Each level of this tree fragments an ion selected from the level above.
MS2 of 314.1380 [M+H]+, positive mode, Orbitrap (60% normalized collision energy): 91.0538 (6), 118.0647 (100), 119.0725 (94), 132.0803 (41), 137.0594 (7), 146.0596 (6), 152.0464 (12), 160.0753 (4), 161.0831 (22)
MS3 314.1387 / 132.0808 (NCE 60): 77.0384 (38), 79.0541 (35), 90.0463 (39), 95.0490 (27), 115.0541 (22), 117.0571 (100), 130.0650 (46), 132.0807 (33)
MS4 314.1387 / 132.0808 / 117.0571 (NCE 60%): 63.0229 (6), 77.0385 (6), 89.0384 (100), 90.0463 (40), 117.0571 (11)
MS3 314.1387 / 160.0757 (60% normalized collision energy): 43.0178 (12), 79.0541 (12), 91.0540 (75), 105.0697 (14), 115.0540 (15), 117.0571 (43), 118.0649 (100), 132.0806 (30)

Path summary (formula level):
C18H20NO4+, minus C9H10O4 gives C9H10N+, minus CH3 gives C8H7N+
C18H20NO4+, minus C8H10O3 gives C10H10NO+
Elemental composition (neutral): C18H19NO4. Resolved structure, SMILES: c1(CO)ccc(OCC(=O)N2CCc3ccccc32)c(OC)c1.
